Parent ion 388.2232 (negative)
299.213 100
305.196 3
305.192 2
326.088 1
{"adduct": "[M+HCOO]-", "formula": "C20H29N3O2", "fragments": "299.213 C19H27N2O-", "smiles": "CC1(C)CCC(CC(=O)NC2CCN(C(N)=O)CC2)c2ccccc21", "instrument": "Bruker timsTOF Pro 2", "collision_energy": "20/40/60 eV combined", "ccs": "197.5"}
